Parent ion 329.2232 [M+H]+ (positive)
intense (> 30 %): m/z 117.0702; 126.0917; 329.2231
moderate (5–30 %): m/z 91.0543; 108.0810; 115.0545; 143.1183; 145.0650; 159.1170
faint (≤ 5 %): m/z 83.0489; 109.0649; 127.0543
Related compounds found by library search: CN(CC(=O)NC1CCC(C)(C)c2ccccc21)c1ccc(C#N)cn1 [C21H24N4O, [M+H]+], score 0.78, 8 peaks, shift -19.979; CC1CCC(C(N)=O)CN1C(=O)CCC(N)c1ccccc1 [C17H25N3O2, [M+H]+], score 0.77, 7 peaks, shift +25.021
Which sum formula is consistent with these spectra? C20H28N2O2
Proposed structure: O=C(N)CC1CCCN(C(=O)CC=Cc2ccc(C(C)C)cc2)C1
Instrument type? Bruker timsTOF Pro 2
CE: stepped 20/40/60 eV
Collision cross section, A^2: 187.8
